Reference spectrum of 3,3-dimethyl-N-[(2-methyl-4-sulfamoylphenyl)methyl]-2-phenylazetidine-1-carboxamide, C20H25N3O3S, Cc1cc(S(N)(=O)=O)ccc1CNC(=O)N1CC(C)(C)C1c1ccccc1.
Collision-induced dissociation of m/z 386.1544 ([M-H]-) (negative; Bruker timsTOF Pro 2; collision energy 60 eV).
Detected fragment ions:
- Major [above 30% of base peak]: 133.077 [C8H9N2-]	170.028 [C7H8NO2S-]	182.028 [C8H8NO2S-]	183.036 [C8H9NO2S-]	225.034
- Moderate [5-30%]: 79.981 [H2NO2S-]	106.066 [C7H8N-]	197.040
CCS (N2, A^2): 192.1
